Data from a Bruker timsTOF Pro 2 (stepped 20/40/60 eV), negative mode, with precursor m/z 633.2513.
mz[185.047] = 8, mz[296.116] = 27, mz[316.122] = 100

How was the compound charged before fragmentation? [2M-H]-
Neutral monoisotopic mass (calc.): 317.1288
Candidate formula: C15H16FN5O2
Identify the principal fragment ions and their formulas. 316.122 C15H15FN5O2-; 185.047 C9H5N4O-
In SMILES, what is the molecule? O=C1CCCCC(C(=O)Nc2ccc(-c3nc[nH]n3)cc2F)N1
